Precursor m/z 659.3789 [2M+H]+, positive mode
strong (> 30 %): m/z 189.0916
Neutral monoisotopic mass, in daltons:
329.1852
Give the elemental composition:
C17H23N5O2
Which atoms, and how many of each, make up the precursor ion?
C34H47N10O4+
Functional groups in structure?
methoxy, secondary amine, benzene ring, furan
SMILES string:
COc1ccc2oc(C(C)NCc3nnnn3C(C)C)c(C)c2c1
Structure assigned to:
[1-(5-methoxy-3-methyl-1-benzofuran-2-yl)ethyl]({[1-(propan-2-yl)-1H-1,2,3,4-tetrazol-5-yl]methyl})amine
Which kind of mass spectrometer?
Bruker timsTOF Pro 2
Energy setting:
40 eV
Collision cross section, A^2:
251.9
